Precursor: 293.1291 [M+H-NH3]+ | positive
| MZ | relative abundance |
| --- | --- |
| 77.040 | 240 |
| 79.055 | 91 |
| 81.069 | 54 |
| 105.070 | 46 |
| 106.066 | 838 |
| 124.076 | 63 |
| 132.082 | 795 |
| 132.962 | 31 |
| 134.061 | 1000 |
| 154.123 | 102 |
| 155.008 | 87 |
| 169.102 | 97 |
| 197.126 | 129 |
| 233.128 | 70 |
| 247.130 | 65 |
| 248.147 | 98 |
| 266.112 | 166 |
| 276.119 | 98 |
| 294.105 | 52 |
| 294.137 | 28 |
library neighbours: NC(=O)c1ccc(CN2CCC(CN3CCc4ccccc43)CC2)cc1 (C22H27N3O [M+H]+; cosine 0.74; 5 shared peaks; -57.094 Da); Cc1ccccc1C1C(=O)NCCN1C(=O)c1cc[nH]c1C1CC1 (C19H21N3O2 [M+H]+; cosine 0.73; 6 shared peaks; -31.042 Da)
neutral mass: 309.1477
formula: C18H19N3O2
precursor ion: C18H17N2O2+
diagnostic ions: 77.040 = phenyl
rdbe: 11
smiles: NC(=O)C1c2ccccc2CCN1C(=O)c1cc[nH]c1C1CC1
name: 2-(2-cyclopropyl-1H-pyrrole-3-carbonyl)-1,2,3,4-tetrahydroisoquinoline-1-carboxamide
instrument: Bruker timsTOF Pro 2
collision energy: 20/40/60 eV combined
ccs: 172.1
